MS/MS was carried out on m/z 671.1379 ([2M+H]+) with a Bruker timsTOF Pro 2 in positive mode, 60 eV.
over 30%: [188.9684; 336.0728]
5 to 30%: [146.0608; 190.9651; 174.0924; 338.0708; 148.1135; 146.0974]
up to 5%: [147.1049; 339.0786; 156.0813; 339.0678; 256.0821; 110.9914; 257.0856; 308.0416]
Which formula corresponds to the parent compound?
C16H17NO3S2
What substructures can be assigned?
amide; sulfone; benzene ring; thiophene
Which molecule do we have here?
1-(5-methanesulfonylthiophene-3-carbonyl)-7-methyl-1,2,3,4-tetrahydroquinoline
Proposed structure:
Cc1ccc2c(c1)N(C(=O)c1csc(S(C)(=O)=O)c1)CCC2
